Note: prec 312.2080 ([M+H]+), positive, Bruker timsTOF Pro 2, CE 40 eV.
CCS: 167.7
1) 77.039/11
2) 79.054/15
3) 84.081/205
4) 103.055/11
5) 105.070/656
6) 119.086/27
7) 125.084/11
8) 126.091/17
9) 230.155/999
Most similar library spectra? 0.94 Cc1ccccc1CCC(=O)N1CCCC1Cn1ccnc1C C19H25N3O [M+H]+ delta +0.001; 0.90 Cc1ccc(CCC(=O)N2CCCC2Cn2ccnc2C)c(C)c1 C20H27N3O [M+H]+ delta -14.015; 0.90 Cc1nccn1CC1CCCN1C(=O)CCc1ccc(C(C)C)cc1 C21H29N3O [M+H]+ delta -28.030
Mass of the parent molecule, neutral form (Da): 311.1998
Molecular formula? C19H25N3O
Main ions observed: 230.155 C15H20NO+, 105.070 C8H9+, 84.081 C5H10N+
Deduced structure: Cc1ccc(CCC(=O)N2CCCC2Cn2ccnc2C)cc1
